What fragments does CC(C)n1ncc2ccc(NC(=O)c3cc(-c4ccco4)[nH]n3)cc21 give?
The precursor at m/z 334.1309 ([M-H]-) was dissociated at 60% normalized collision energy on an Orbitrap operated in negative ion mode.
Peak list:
41.9981 12 CNO-
44.9977 8
50.0031 12 C3N-
64.0188 20
65.0140 25 C3HN2-
92.0137 100
105.0454 8 C6H5N2-
133.0402 17 C7H5N2O-
